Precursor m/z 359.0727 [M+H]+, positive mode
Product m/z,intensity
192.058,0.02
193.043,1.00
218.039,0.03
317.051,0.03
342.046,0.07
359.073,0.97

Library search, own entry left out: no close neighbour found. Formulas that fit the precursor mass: C17H15ClN4OS (-0.2 ppm), C7H19Cl2F2N6O2P (+0.6 ppm), C12H12F2N6O3S (-1.5 ppm), C10H6F4N10O (-2.2 ppm), C19H16Cl2N2O (+4.1 ppm); 70 CHNOPSFCl formulas within 5 ppm. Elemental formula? C17H15ClN4OS. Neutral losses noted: H3N (ammonia) to 342.046. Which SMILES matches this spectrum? c1ccc(C)c(NC(=O)c2cnc(Nc3cc(C)ccn3)s2)c1Cl. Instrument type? Orbitrap ID-X. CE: 20% (normalized).
